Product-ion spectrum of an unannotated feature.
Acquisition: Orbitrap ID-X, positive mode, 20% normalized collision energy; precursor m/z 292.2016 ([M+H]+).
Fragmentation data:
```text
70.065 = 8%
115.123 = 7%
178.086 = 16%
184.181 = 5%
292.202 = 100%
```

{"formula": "C16H25N3O2", "smiles": "CCN1CCN(C2CCN(C(=O)Cc3ccco3)C2)CC1"}
